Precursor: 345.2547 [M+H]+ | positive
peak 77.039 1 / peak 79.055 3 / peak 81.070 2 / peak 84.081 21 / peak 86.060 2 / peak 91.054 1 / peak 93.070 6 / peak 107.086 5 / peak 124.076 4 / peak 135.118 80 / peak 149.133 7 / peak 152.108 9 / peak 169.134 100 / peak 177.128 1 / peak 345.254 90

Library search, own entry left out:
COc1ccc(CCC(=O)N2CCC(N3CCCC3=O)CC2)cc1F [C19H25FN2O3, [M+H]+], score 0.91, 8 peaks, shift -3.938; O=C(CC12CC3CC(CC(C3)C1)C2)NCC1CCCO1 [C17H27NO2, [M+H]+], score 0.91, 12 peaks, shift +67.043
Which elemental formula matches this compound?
C21H32N2O2
What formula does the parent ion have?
C21H33N2O2+
Major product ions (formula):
169.134 C9H17N2O+, 152.108 C9H14NO+, 149.133 C11H17+, 135.118 C10H15+, 84.081 C5H10N+
Identity:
1-{1-[2-(adamantan-1-yl)acetyl]piperidin-4-yl}pyrrolidin-2-one
Which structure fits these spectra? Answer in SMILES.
C1C2CC3CC1CC(CC(=O)N1CCC(N4CCCC4=O)CC1)(C2)C3
MS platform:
Bruker timsTOF Pro 2
Collision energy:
20/40/60 eV combined
CCS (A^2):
186.3
